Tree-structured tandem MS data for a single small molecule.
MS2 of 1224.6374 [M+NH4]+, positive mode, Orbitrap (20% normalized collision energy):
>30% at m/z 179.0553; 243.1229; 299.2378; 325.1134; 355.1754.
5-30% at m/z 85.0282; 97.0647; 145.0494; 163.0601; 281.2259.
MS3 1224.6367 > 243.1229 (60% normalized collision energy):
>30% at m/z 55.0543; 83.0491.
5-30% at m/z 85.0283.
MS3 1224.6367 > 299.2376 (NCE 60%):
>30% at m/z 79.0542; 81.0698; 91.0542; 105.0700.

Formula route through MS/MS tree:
C58H98NO26+ -(C46H79NO21)-> C12H19O5+
- So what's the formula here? C58H94O26
- Chemical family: Lipids and lipid-like molecules > Steroids and steroid derivatives > Steroidal glycosides
- Biosynthetic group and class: Terpenoids; Steroids
- What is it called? Hoodigoside L
- Annotation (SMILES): CC=C(C)C(=O)OC1C(C)OC(OC2C(C)OC(OC3CCC4(C)C(=CCC5C4CCC4(C)C(C(C)OC6OC(COC7OC(COC8OC(CO)C(O)C(O)C8O)C(O)C(O)C7O)C(O)C(O)C6O)CCC54O)C3)CC2OC)C(O)C1OC
